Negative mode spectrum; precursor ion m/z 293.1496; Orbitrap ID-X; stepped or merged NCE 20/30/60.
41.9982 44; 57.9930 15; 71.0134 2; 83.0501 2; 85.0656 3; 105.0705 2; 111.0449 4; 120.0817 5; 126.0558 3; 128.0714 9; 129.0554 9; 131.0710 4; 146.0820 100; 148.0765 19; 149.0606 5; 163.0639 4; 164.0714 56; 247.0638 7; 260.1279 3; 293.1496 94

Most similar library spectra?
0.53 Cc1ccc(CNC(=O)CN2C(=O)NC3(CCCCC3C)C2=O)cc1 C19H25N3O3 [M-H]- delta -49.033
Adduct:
[M-H]-
Formulas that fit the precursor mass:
C10H23ClN6O2 (-0.8 ppm), C8H19FN8O3 (+1.6 ppm), C15H22N2O4 (-3.7 ppm); 9 CHNOPSFCl formulas within 5 ppm
Which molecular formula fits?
C15H22N2O4
What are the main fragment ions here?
164.0714 C9H10NO2-; 148.0765 C9H10NO-; 146.0820 C6H12NO3-; 129.0554 C6H9O3-; 128.0714 C6H10NO2-; 120.0817 C8H10N-; 57.9930 CNO2-; 41.9982 CNO-
Characteristic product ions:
41.9982 = cyanate
What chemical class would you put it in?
Benzene and substituted derivatives / Benzoic acids and derivatives
Identify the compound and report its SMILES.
Cc1cc(C)cc(C(=O)NOCCCCCC(=O)NO)c1
